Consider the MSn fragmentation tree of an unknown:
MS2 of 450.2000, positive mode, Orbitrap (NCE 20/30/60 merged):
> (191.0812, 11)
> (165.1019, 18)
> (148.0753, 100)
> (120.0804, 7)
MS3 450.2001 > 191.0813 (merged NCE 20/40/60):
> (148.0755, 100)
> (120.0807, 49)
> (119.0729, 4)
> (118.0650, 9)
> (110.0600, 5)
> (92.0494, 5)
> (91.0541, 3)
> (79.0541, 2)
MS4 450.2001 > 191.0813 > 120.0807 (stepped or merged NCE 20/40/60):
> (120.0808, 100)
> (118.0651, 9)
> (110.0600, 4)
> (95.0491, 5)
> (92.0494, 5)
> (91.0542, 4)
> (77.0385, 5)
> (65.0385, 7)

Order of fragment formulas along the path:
C23H27F3N3O3+ -(C13H16F3NO)-> C10H11N2O2+ -(C2HNO2)-> C8H10N+
Question: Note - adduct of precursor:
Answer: [M+H]+
Question: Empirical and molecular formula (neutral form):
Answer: C23H26F3N3O3
Question: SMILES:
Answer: [nH]1c2c(cc(CNC(=O)NC(c3cccc(C(F)(F)F)c3)C3CCOCC3)c1=O)CCC2
